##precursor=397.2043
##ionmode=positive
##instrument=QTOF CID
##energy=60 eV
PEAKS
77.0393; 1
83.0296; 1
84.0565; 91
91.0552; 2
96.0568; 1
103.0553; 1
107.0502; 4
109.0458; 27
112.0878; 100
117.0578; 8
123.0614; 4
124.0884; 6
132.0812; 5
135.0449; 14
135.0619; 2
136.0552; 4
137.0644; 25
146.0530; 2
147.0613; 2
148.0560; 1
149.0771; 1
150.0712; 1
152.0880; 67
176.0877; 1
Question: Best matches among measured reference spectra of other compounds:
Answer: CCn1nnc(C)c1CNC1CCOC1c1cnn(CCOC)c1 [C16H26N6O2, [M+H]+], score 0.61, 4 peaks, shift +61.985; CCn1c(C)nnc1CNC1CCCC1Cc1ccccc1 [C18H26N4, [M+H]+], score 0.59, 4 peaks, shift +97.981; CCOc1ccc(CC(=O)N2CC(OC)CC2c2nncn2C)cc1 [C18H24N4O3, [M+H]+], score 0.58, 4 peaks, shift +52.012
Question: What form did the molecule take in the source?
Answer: [M+H]+
Question: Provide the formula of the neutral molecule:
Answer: C22H25FN4O2
Question: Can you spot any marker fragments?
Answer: 109.0458 = fluorobenzyl
Question: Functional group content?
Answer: secondary amine, benzene ring, aryl fluoride
Question: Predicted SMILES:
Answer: CCn1c(C)nnc1CNC(Cc1ccc(F)cc1)C1COc2ccccc2O1
